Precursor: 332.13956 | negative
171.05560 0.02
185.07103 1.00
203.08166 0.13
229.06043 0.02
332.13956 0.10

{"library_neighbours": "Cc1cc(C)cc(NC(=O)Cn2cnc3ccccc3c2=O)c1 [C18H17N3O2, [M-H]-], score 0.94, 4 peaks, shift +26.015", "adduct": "[M-H]-", "formula": "C20H19N3O2", "precursor_ion": "C20H18N3O2-", "fragments": "185.07103 C11H9N2O-", "rdbe": "13", "groups": "amide, benzene ring, pyrimidine", "smiles": "CC(NC(=O)Cn1cnc(-c2ccccc2)cc1=O)c1ccccc1", "instrument": "Orbitrap ID-X", "collision_energy": "20% (normalized)"}
